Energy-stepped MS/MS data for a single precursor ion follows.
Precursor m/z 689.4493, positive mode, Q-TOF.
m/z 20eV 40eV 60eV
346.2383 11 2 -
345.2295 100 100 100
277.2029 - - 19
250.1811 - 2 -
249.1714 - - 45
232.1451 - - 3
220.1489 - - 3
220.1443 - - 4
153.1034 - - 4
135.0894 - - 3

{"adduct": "[2M+H]+", "formula": "C19H28N4O2", "smiles": "Cn1cncc1C1CN(C(=O)CC2CCC2)CC1CNC(=O)C1CC1", "name": "N-{[(3R,4S)-1-(2-cyclobutylacetyl)-4-(1-methyl-1H-imidazol-5-yl)pyrrolidin-3-yl]methyl}cyclopropanecarboxamide"}
